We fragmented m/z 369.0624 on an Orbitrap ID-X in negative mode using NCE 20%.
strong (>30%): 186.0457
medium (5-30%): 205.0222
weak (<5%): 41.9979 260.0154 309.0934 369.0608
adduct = [M-H]-
formula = C18H12F2N4OS
groups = thioether; benzene ring; pyrazole; aryl fluoride
smiles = O=c1[nH]nc(SCc2cccc(F)c2)n2nc(-c3ccc(F)cc3)cc12
